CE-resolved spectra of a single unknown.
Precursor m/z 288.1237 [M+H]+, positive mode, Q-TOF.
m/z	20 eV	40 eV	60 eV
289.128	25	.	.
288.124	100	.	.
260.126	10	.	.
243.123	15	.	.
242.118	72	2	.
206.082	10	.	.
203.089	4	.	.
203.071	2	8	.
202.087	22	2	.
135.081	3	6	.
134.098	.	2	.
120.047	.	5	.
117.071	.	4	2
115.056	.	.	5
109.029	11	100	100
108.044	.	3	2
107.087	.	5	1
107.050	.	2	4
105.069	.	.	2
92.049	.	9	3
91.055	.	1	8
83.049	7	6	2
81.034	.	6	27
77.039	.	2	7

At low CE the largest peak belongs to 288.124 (C16H18NO4+); by high CE, 109.029 (C6H5O2+) is largest.
1. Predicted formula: C16H17NO4
2. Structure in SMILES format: Cc1cc(C(=O)Nc2ccc(C(C)(C)C(=O)O)cc2)co1
